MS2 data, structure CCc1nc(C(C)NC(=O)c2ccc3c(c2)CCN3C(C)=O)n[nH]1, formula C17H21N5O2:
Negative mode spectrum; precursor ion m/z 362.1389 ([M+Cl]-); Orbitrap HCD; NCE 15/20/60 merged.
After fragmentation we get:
- 30-100%: 326.1622 [C17H20N5O2-]
- 5-30%: 41.9981 [CNO-] / 122.0719 [C6H8N3-] / 362.1384
- 0-5%: 107.0484 [C5H5N3-] / 203.0815 [C11H11N2O2-]
